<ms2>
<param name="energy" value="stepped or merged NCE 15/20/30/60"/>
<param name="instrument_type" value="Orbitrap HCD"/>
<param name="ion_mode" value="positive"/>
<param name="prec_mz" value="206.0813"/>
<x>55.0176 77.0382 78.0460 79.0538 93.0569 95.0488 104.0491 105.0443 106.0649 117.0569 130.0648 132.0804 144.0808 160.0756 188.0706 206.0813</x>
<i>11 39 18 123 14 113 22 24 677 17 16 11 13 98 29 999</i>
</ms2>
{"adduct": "[M+H]+", "formula": "C11H11NO3", "neutral_losses": "CH2O2 (formic acid (or H2O + CO)) to 160.0756", "groups": "carboxylic acid; lactam; benzene ring", "smiles": "O=C(O)C1CC(=O)N(c2ccccc2)C1", "name": "5-oxo-1-phenylpyrrolidine-3-carboxylic acid"}
